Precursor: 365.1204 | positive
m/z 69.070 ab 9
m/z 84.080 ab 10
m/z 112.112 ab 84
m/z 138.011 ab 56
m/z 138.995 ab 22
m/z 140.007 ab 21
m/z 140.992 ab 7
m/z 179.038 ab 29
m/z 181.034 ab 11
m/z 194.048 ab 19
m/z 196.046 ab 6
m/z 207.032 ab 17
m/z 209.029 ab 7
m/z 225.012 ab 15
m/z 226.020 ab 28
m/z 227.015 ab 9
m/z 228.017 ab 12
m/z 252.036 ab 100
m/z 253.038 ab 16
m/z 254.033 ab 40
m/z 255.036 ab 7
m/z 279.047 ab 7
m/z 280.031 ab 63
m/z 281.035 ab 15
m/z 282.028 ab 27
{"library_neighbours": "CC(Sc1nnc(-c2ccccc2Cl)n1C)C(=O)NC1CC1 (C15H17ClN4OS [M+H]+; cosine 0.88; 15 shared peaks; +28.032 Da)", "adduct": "[M+H]+", "candidate_formulas": "C11H20ClF3N4O4 (+1.7 ppm), C17H21ClN4OS (+1.8 ppm), C10H15F3N10S (-6.2 ppm), C15H20F3N2O3P (-8.9 ppm); 121 CHNOPSFCl formulas within 10 ppm", "formula": "C17H21ClN4OS", "fragments": "280.031 C12H11ClN3OS+, 252.036 C11H11ClN3S+, 226.020 C9H9ClN3S+, 194.048 C9H9ClN3+, 112.112 C7H14N+", "smiles": "CC(Sc1nnc(-c2ccccc2Cl)n1C)C(=O)NC1CCCC1", "instrument": "Bruker timsTOF Pro 2", "collision_energy": "40 eV", "ccs": "189.1"}
